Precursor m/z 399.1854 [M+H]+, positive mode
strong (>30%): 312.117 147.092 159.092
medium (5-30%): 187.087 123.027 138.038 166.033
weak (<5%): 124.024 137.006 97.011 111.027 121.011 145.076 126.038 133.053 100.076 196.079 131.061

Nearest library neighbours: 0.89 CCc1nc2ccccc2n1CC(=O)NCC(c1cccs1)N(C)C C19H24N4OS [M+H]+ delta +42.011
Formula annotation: C21H26N4O2S
Precursor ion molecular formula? C21H27N4O2S+
Identify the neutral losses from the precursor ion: C4H9NO (morpholine) to 312.117
Compound: 2-(2-ethyl-1H-1,3-benzodiazol-1-yl)-N-[2-(morpholin-4-yl)-2-(thiophen-2-yl)ethyl]acetamide
Write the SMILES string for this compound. CCc1nc2ccccc2n1CC(=O)NCC(c1cccs1)N1CCOCC1
Which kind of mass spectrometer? Bruker timsTOF Pro 2
Which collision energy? 40 eV
CCS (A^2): 198.8
